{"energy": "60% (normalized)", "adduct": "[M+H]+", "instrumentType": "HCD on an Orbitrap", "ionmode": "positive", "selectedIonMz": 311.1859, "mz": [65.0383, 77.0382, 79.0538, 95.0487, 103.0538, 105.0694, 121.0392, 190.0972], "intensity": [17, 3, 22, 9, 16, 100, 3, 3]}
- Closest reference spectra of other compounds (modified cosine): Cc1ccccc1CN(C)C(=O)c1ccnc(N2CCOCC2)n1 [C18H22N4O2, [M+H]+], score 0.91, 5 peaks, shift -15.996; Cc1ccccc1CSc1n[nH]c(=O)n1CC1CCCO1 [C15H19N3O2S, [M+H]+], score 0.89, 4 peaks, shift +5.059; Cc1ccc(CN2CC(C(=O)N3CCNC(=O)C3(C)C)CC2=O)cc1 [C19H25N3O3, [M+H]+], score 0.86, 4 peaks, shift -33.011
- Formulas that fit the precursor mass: C18H30S2 (-0.9 ppm), C8H20F2N10O (-1.1 ppm), C17H26O5 (+1.9 ppm), C18H22N4O (-2.4 ppm), C11H19FN10 (+2.6 ppm); 12 CHNOPSFCl formulas within 5 ppm
- Determine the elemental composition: C18H22N4O
- Composition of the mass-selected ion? C18H23N4O+
- Main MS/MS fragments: 105.0694 C8H9+; 79.0538 C6H7+; 65.0383 C5H5+
- Telltale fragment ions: 77.0382 = phenyl
- Please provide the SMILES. Cc1nnccc1C(=O)N1CCN(CCc2ccccc2)CC1
